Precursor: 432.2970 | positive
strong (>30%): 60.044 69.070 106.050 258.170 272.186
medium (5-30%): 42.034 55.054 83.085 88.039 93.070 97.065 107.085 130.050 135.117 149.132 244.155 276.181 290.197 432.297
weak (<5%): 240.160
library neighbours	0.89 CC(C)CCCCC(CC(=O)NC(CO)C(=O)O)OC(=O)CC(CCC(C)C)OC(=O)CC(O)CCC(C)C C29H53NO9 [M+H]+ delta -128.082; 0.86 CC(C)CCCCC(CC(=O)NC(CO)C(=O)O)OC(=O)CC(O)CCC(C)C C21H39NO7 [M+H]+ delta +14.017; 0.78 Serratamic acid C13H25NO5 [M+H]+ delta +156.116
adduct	[M+H]+
formula	C22H41NO7
fragments	272.186 C14H26NO4+; 258.170 C13H24NO4+; 106.050 C3H8NO3+
smiles	C(=O)(CC(CCCCC(C)C)OC(=O)CC(O)CCC(C)CC)NC(CO)C(=O)O
instrument	Orbitrap ID-X, MSn scans merged into one pseudo-MS2
collision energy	merged NCE 15/20/40/60
